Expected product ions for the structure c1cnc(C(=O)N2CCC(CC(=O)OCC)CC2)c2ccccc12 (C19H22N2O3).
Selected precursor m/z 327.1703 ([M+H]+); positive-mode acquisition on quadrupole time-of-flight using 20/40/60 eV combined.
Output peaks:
101.039;0.05  128.050;1.00 [C9H6N+]  156.045;0.04 [C10H6NO+]  281.129;0.12 [C17H17N2O2+]  327.172;0.74 [C19H23N2O3+]
Ion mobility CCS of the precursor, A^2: 175.2
